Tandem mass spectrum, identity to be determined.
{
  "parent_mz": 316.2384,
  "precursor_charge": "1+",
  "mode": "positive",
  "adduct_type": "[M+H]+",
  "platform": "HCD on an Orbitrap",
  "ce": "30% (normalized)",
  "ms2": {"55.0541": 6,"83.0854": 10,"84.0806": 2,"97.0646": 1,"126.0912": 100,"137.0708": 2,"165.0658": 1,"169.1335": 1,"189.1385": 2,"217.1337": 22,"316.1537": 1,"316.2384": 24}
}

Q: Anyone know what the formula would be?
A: C19H29N3O
Q: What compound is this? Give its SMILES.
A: Cc1cccc(N2CCN(C(=O)N3CCC(C)CC3)CC2)c1C
